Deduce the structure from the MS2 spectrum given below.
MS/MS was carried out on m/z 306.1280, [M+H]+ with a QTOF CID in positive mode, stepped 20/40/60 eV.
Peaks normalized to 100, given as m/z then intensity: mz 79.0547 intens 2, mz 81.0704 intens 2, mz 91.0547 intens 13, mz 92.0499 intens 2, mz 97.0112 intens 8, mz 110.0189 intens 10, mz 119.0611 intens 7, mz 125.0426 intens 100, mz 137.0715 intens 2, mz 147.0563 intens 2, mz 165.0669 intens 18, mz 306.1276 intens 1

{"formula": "C15H19N3O2S", "smiles": "CCc1ccc(CNC(=O)c2c[nH]nc2C2CCOC2)s1"}
